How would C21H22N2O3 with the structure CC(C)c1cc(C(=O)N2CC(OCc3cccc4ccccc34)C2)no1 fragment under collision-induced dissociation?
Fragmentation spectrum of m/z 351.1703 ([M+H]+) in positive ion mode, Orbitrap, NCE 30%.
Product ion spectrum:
141.0698:100[C11H9+] 167.0854:40[C13H11+] 214.0976:33 179.0854:17[C14H11+] 155.0855:5[C12H11+] 156.0652:4 197.0944:3 283.1575:2
